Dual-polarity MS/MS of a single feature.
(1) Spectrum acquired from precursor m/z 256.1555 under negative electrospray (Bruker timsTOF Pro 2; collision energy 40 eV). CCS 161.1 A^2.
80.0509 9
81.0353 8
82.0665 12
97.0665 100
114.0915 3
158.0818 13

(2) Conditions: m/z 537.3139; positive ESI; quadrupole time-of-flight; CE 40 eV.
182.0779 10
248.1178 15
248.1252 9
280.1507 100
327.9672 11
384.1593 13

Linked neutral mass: 257.1628 from 256.1555 as [M-H]-, 257.1623 from 537.3139 as [2M+Na]+
Empirical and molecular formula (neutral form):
C13H23NO4
Key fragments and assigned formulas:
from the [2M+Na]+ precursor, 280.1507 C13H23NNaO4+; 248.1252 C12H19NNaO3+; 182.0779 C7H13NNaO3+
Structure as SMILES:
O(C)CC1(C(=O)O)CCCN1C(=O)CC(C)(C)C
